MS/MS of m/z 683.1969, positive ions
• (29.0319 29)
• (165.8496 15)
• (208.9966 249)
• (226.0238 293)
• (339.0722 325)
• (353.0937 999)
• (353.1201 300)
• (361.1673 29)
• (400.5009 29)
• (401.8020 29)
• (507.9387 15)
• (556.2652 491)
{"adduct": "[2M+Na]+", "neutral_mass": "330.1050", "formula": "C14H19FN2O4S", "rdbe": "6", "instrument": "Bruker timsTOF Pro 2", "collision_energy": "40 eV", "ccs": "249.7"}
